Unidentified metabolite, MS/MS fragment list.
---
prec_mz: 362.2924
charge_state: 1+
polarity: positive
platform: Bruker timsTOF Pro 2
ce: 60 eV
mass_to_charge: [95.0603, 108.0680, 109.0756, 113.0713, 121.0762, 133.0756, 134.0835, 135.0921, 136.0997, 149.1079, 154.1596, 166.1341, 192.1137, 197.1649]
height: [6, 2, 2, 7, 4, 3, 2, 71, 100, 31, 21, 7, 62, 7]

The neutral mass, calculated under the [M+H]+ assumption, is 362.2924 - 1.0073 = 361.2851 Da.
7 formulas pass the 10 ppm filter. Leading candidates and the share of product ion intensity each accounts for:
C17H36FN5O2 -0.5 ppm, 43%
C18H40N3O2P -1.9 ppm, 43%
C20H35N5O +2.7 ppm, 100%
C17H39N5OS -6.7 ppm, 11%
The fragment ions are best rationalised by C20H35N5O (delta +2.7 ppm, RDBE 6).
What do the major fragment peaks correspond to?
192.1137 C10H14N3O+, loss of C10H22N2
154.1596 C10H20N+, loss of C10H16N4O
149.1079 C9H13N2+, loss of C11H23N3O
136.0997 C8H12N2+, loss of C12H24N3O
135.0921 C8H11N2+, loss of C12H25N3O
What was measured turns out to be CC1CC(C)CN(CC(C)NC(=O)NCC2CCCn3cc(C)nc32)C1, i.e. C20H35N5O.
